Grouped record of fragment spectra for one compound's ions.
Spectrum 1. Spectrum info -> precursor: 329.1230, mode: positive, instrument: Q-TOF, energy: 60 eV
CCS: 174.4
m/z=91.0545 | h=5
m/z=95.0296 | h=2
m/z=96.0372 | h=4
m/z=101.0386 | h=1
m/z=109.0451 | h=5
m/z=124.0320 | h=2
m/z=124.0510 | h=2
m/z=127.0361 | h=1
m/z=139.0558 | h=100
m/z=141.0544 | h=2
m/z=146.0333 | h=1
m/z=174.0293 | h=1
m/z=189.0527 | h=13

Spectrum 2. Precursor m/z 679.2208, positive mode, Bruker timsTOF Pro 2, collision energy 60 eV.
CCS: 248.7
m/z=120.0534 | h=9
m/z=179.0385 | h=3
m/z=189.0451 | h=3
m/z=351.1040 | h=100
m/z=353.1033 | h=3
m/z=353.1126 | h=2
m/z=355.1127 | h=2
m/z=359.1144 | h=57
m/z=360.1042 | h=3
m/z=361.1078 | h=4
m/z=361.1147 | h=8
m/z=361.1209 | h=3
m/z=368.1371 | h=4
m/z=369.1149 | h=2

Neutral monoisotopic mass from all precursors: 328.1157 from 329.1230 as [M+H]+; 328.1158 from 679.2208 as [2M+Na]+.
Neutral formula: C14H15F3N4O2. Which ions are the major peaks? from the [M+H]+ precursor, 189.0527 C9H8F3O+, 91.0545 C7H7+. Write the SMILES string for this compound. c1cc(C(NC(=O)Nc2ccn(C)n2)C(F)(F)F)ccc1OC. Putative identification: 3-(1-methyl-1H-pyrazol-3-yl)-1-[2,2,2-trifluoro-1-(4-methoxyphenyl)ethyl]urea.
